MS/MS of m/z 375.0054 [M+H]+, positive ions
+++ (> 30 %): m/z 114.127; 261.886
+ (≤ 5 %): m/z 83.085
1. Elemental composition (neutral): C14H20Br2N2
2. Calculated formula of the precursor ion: C14H21Br2N2+
3. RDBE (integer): 5
4. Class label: Benzene and substituted derivatives / Phenylmethylamines
5. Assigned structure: CN(Cc1cc(Br)cc(Br)c1N)C1CCCCC1
6. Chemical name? bromhexine
7. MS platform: Orbitrap ID-X
8. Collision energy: NCE 30
